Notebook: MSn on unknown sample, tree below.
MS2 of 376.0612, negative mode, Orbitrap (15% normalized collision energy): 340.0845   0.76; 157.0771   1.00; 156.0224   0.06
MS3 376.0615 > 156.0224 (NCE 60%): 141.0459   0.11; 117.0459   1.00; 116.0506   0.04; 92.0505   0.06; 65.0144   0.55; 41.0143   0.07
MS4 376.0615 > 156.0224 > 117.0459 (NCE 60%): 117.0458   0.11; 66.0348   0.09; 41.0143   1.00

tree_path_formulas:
C18H16Cl2N3O2- -(C11H9ClN2O)-> C7H7ClNO-
Adduct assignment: [M+Cl]-. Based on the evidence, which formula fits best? C18H16ClN3O2. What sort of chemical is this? Organoheterocyclic compounds / Quinolines and derivatives. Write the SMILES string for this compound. COc1ccc(Cl)cc1NC(=O)Nc1cc(C)nc2ccccc12.
